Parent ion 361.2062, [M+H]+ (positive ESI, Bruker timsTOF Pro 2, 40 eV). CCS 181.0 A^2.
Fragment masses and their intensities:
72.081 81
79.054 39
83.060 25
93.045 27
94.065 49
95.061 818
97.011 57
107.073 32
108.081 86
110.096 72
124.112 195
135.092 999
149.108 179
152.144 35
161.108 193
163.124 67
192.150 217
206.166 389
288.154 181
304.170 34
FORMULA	C19H28N4OS
GROUPS	amide, tertiary amine, piperidine, thiophene, pyrazole
SMILES	CCN1CCCC(CN(C)C(=O)Cc2cccs2)C1c1cnn(C)c1
